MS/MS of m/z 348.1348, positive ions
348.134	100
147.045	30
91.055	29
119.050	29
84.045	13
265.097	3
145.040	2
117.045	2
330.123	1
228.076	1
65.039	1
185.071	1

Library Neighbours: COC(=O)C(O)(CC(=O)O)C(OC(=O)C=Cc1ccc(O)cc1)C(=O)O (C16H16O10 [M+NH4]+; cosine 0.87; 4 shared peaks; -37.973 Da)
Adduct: [M+H]+
Formula: C20H17N3O3
Fragments: 147.045 C9H7O2+; 119.050 C8H7O+; 91.055 C7H7+
Smiles: Cc1cc(=O)[nH]c(-c2cccc(NC(=O)c3ccc4c(c3)COC4)c2)n1
Instrument: Bruker timsTOF Pro 2
Collision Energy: stepped 20/40/60 eV
Ccs: 191.9
